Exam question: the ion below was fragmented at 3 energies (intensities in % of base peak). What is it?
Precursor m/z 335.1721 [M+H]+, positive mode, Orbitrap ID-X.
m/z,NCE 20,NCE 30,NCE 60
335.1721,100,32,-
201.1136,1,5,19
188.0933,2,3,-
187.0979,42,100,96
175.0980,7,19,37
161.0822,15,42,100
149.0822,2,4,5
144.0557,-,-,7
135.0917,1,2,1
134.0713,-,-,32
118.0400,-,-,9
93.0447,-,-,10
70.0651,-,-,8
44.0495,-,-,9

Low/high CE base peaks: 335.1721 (C17H19N8+) / 161.0822 (C8H9N4+).
formula: C17H18N8
smiles: Cc1cc(N2CCN(c3ncnc4cc[nH]c34)CC2)n2nccc2n1
